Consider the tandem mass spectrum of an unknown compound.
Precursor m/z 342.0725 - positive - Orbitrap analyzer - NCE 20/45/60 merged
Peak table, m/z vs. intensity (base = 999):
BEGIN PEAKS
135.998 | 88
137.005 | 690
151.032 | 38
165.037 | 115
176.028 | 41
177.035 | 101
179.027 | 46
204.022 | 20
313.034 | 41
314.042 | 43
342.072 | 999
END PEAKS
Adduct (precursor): [M+H]+. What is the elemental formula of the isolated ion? C17H16N3OS2+. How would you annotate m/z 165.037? C9H9OS+. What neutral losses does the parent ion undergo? C2H4 (ethylene) to 314.042. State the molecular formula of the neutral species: C17H15N3OS2. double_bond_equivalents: 12. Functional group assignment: amide, thioether, benzene ring, pyridine, thiazole. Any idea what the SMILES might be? CCSc1ccc(C(=O)Nc2nc(-c3cccnc3)cs2)cc1.
